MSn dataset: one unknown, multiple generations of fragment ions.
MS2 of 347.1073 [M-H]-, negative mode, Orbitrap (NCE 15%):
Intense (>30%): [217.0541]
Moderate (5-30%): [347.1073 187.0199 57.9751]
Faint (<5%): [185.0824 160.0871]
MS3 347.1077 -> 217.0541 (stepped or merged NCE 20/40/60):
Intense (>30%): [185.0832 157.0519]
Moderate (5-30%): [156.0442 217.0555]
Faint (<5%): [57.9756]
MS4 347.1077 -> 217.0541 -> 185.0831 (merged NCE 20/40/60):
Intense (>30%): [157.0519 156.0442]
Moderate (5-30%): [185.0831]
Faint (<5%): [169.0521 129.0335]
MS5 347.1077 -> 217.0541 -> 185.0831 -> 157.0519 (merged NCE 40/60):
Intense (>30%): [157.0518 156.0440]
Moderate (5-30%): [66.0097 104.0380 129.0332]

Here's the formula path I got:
C18H15N6S- -(C8H6N2)-> C10H9N4S- -(S)-> C10H9N4- -(C2H4)-> C8H5N4-
Deduce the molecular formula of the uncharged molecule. C18H16N6S. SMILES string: CCn1c2ccccc2n2c(SCc3nc4ccccc4[nH]3)nnc12. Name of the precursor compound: 1H-benzimidazol-2-ylmethyl 9-ethyl-9H-[1,2,4]triazolo[4,3-a]benzimidazol-3-yl sulfide.
